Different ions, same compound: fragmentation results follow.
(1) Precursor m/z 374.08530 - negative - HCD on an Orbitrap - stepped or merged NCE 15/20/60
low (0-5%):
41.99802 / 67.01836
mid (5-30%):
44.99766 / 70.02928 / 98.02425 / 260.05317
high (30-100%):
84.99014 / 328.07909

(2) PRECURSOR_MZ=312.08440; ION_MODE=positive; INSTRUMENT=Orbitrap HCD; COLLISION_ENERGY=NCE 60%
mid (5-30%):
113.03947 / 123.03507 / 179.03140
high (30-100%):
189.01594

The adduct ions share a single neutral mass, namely 329.0871 from 374.08530 as [M+HCOO]-; 329.0877 from 312.08440 as [M+H-H2O]+.
Elemental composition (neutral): C15H14F3NO4
Annotate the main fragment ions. from the [M+H-H2O]+ precursor, 189.01594 C8H4F3O2+
Output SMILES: CC(O)(CNC(=O)c1ccc(OC(F)(F)F)cc1)c1ccco1
